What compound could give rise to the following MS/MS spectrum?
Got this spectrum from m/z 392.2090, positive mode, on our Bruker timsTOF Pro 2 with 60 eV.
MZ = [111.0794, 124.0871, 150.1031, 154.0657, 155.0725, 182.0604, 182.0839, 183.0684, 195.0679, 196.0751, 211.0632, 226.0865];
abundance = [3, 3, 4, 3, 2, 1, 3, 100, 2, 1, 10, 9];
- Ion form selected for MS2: [M+H]+
- What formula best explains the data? C22H25N5O2
- Which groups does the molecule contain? amide; methoxy; aniline nitrogen; benzene ring
- Any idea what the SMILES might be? CCc1nc2n(n1)CC(NC(=O)c1ccccc1Nc1ccc(OC)cc1)CC2
- What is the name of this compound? N-{2-ethyl-5H,6H,7H,8H-[1,2,4]triazolo[1,5-a]pyridin-6-yl}-2-[(4-methoxyphenyl)amino]benzamide
